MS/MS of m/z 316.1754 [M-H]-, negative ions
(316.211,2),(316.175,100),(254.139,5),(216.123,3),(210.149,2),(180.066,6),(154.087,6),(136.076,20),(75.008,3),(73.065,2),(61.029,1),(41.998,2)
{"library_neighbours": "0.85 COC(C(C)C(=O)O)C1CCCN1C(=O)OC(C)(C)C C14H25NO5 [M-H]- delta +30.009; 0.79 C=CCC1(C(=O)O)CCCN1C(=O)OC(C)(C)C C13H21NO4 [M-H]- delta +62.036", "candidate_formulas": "C14H22F3N5 (-0.2 ppm), C15H27NO6 (-3.7 ppm), C11H23F4N5O (-3.8 ppm), C13H26F3NO4 (+4.0 ppm); 7 CHNOPSFCl formulas within 5 ppm", "formula": "C15H27NO6", "neutral_losses": "C5H8O2 (a Boc group, as isobutene + CO2) to 216.123", "smiles": "C(C)(C(=O)O)C(OCOC)C1CCCN1C(=O)OC(C)(C)C", "name": "Monomethyl auristatin E intermediate-2", "instrument": "Orbitrap ID-X", "collision_energy": "NCE 20"}
